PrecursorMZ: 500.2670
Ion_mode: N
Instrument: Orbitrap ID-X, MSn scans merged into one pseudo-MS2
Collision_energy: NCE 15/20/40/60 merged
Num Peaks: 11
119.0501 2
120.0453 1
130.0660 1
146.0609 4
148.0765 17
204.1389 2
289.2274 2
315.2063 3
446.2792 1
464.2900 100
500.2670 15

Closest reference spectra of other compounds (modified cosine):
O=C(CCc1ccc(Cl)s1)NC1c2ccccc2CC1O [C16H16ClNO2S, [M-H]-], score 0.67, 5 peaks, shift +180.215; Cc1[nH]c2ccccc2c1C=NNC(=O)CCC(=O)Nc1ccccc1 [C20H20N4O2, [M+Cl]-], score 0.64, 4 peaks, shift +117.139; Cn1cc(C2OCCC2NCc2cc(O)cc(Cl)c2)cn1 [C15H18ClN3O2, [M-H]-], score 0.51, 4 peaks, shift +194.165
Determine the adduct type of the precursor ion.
[M+Cl]-
Formulas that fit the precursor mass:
C21H44FN5OS2 (+1.0 ppm), C18H40ClF4N7 (+1.3 ppm), C16H36F5N9O (+2.8 ppm), C25H49Cl2NS (+2.8 ppm), C28H39N3O3 (-3.3 ppm); 31 CHNOPSFCl formulas within 5 ppm
Molecular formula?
C28H39N3O3
Suggested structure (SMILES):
C1CN(CC(NC(=O)C2Cc3ccc(O)cc3CN2)C(C)C)CC(C)C1(C)c1cccc(O)c1
Compound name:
JDTic
